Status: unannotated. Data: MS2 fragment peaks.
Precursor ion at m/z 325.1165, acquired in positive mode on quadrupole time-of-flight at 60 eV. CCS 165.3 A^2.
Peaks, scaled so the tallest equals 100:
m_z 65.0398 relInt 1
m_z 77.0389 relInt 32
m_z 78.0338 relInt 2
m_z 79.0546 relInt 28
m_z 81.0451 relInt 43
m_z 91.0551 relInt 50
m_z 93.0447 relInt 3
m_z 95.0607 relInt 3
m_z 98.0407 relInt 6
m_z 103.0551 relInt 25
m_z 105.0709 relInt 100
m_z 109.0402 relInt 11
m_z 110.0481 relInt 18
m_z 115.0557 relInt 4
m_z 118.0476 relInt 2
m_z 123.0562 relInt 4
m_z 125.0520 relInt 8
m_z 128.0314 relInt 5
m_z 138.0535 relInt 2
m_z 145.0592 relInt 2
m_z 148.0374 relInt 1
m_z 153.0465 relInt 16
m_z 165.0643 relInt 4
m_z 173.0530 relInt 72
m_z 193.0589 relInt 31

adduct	[M+H]+
neutral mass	324.1086
precursor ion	C16H16F3N2O2+
fragments	193.0589 C7H8F3N2O+; 165.0643 C6H8F3N2+; 109.0402 C5H5N2O+; 95.0607 C5H7N2+; 93.0447 C5H5N2+; 81.0451 C4H5N2+; 79.0546 C6H7+; 77.0389 C6H5+
diagnostic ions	77.0389 = phenyl
formula	C16H15F3N2O2
groups	amide; benzene ring; pyridine; trifluoromethyl
smiles	O=C(CCc1ccccc1)Nc1cccn(CC(F)(F)F)c1=O
